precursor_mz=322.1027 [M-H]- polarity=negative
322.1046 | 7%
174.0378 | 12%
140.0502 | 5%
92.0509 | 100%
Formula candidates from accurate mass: C13H20F2NO4P (+0.5 ppm), C18H17N3OS (+2.3 ppm), C7H17ClF3N7O2 (+4.8 ppm); 54 CHNOPSFCl formulas within 10 ppm
What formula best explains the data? C18H17N3OS
Which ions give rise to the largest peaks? 174.0378 C10H8NS-, 92.0509 C6H6N-
Molecular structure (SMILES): Cc1sc(CNC(=O)Cc2cccnc2)nc1-c1ccccc1
Which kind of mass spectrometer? Bruker timsTOF Pro 2
CE: stepped 20/40/60 eV
Collision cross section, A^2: 186.3
